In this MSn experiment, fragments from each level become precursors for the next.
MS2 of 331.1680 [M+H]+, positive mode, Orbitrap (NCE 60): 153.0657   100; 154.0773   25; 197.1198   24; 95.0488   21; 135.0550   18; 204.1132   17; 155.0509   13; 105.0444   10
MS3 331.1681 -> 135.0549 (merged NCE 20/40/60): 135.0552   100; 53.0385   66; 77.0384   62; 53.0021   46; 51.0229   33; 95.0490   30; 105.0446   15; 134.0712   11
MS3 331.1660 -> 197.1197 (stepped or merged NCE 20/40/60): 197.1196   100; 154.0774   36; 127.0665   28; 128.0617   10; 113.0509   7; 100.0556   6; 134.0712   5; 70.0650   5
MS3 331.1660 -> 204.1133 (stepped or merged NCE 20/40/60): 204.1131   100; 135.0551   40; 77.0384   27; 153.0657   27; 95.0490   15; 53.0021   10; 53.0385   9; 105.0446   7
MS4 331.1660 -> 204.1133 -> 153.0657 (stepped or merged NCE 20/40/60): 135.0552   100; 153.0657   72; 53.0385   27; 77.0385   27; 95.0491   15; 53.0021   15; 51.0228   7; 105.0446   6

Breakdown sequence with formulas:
C16H20FN6O+ -(C9H13FN4)-> C7H7N2O+
C16H20FN6O+ -(C7H6N2O)-> C9H14FN4+
C16H20FN6O+ -(C5H6FN3)-> C11H14N3O+
Q: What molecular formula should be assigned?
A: C16H19FN6O
Q: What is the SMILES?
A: Cc1ncnc(N2CCN(C(=O)c3cc(C4CC4)[nH]n3)CC2)c1F
